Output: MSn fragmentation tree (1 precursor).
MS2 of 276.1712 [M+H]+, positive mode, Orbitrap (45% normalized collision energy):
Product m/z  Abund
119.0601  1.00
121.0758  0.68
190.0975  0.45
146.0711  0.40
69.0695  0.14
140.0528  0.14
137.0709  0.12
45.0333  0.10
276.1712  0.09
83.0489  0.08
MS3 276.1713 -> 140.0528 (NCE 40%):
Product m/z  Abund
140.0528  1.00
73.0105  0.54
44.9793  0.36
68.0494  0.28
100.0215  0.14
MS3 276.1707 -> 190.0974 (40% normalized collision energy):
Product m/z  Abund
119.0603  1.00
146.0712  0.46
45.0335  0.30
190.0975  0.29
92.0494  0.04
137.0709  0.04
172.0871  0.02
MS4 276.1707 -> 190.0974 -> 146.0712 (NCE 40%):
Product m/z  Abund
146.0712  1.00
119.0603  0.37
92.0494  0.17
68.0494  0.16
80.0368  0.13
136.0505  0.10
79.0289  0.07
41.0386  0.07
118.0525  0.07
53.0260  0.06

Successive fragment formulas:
C15H22N3O2+ -(C5H10O)-> C10H12N3O+ -(C2H4O)-> C8H8N3+
{"formula": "C15H21N3O2", "smiles": "CCC1(C)COCCN1C(=O)c1ccnc(C2CC2)n1", "name": "4-(2-cyclopropylpyrimidine-4-carbonyl)-3-ethyl-3-methylmorpholine"}
